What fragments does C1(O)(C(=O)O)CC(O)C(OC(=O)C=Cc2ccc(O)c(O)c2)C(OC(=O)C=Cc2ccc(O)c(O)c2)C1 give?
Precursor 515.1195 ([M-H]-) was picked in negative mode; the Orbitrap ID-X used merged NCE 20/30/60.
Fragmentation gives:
• 93.0342: 13
• 135.0448: 43
• 137.0241: 4
• 173.0454: 55
• 179.0348: 39
• 191.0558: 25
• 353.0867: 100
• 515.1182: 18
